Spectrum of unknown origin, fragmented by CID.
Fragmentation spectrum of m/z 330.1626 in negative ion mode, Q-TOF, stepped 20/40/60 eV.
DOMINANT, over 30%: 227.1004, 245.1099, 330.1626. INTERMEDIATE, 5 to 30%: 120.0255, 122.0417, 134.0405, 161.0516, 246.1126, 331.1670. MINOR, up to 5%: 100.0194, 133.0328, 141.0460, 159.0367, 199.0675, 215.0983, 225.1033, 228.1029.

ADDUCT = [M-H]-
NEUTRAL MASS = 331.1696
PRECURSOR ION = C18H21FN3O2-
FRAGMENTS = 245.1099 C14H14FN2O-, 227.1004 C14H12FN2-, 120.0255 C7H3FN-
FORMULA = C18H22FN3O2
RDBE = 9
GROUPS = amide; alcohol; tertiary amine; nitrile; benzene ring; piperidine; aryl fluoride
SMILES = C(#N)c1cc(CN2CCC(C(O)C(=O)NC3CC3)CC2)ccc1F
